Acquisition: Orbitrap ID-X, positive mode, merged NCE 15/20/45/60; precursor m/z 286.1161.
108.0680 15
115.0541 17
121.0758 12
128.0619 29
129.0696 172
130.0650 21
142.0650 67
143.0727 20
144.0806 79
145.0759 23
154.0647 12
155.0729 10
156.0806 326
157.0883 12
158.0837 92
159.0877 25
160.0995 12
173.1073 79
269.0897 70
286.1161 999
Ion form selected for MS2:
[M+H]+
Formulas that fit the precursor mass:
C13H14F3N3O (-0.3 ppm), C11H11N9O (+0.6 ppm), C8H20FN5OS2 (-1.8 ppm), C10H24ClN3S2 (-4.2 ppm); 14 CHNOPSFCl formulas within 5 ppm
Candidate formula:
C13H14F3N3O
Interpreted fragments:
158.0837 C10H10N2+; 156.0806 C11H10N+; 129.0696 C10H9+
To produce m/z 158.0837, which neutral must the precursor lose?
C3H5F3NO
What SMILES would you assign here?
Nc1cc2c(cc1N)C1CC2CN(C(=O)C(F)(F)F)C1
